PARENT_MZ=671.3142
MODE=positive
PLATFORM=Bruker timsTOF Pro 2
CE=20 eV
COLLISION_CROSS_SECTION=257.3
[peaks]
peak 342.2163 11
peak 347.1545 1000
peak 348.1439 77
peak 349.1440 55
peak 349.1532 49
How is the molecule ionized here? [2M+Na]+. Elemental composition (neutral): C15H24N4O2S.
